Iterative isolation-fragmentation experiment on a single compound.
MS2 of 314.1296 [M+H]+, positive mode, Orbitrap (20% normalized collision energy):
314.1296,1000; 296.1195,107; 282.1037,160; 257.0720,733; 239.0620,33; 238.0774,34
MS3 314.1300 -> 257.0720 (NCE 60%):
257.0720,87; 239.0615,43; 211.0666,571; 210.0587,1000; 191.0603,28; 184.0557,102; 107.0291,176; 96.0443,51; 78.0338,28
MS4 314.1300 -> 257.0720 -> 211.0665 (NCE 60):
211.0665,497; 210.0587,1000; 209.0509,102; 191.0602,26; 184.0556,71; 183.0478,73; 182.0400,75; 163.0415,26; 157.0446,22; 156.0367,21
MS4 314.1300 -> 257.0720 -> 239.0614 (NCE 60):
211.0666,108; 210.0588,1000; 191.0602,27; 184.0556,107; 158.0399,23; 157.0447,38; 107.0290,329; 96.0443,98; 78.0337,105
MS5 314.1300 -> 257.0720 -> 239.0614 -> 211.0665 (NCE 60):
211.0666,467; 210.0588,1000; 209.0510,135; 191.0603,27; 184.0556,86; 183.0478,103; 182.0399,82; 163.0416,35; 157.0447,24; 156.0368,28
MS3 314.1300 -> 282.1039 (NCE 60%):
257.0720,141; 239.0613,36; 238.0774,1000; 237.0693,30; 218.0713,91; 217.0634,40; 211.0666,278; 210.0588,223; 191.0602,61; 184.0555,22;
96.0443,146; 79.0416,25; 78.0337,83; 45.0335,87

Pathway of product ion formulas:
C17H17FN3O2+ -(CH4O)-> C16H13FN3O+
Formula	C17H16FN3O2
Smiles	COCCNC(=O)c1nc2ccccn2c1-c1ccc(F)cc1
